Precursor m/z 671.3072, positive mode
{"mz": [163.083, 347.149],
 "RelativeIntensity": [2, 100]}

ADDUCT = [2M+Na]+
FORMULA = C18H20N4O2
INSTRUMENT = Bruker timsTOF Pro 2
COLLISION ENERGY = stepped 20/40/60 eV
CCS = 244.8
